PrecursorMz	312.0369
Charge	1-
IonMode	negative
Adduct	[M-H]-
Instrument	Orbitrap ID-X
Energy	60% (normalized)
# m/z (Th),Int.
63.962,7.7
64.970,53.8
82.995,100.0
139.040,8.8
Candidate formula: C13H15NO4S2
Annotated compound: 3,4-dimethoxy-N-(2-thienylmethyl)benzenesulfonamide
Proposed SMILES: COc1ccc(S(=O)(=O)NCc2cccs2)cc1OC
